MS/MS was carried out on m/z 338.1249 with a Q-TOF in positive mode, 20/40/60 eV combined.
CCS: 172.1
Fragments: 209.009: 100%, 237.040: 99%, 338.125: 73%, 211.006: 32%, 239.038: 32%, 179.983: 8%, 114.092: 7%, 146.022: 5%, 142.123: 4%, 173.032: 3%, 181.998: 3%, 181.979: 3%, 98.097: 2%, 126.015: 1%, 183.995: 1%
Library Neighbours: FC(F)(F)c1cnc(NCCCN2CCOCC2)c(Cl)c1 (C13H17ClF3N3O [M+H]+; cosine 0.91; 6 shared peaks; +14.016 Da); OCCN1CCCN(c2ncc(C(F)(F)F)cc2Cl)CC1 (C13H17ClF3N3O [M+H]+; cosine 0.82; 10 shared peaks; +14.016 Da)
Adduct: [M+H]+
Neutral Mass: 337.1169
Candidate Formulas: C14H19ClF3N3O (+2.2 ppm), C12H16ClN9O (+2.9 ppm), C16H20ClN3O3 (-5.0 ppm), C10H20FN7OS2 (+6.4 ppm), C17H15F4N3 (-7.7 ppm); 59 CHNOPSFCl formulas within 10 ppm
Formula: C14H19ClF3N3O
Fragments: 237.040 C9H9ClF3N2+, 209.009 C7H5ClF3N2+, 181.998 C6H4ClF3N+, 179.983 C6H2ClF3N+, 173.032 C7H4F3N2+, 146.022 C6H3F3N+, 142.123 C8H16NO+, 114.092 C6H12NO+
Smiles: OC1CCN(CCCNc2ncc(C(F)(F)F)cc2Cl)CC1
Name: 1-(3-{[3-chloro-5-(trifluoromethyl)pyridin-2-yl]amino}propyl)piperidin-4-ol
